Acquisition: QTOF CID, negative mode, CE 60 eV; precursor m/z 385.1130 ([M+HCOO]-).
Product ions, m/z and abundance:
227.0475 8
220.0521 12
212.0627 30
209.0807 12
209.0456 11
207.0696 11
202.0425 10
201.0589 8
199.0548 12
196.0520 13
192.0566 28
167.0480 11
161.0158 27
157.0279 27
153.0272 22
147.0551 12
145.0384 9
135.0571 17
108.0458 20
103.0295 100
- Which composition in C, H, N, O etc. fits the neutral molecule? C15H15F3N4O2
- Report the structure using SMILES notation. CC(=O)NC1CCC(C(F)(F)F)N(C(=O)c2ccc(C#N)cn2)C1
